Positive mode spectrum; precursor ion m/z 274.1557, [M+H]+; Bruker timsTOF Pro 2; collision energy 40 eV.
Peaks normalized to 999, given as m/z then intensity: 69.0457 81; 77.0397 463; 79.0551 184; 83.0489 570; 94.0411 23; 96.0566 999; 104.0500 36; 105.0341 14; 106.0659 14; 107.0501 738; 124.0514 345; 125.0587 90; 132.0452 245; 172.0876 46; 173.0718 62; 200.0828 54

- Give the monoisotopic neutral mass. 273.1477
- Annotated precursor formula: C15H20N3O2+
- Write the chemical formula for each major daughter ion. 107.0501 C7H7O+, 96.0566 C4H6N3+, 77.0397 C6H5+
- Substructure-indicative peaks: 77.0397 = phenyl
- What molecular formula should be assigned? C15H19N3O2
- RDBE: 8
- Structural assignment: CCC(C)n1nccc1NC(=O)COc1ccccc1
- Which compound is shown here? N-[1-(butan-2-yl)-1H-pyrazol-5-yl]-2-phenoxyacetamide
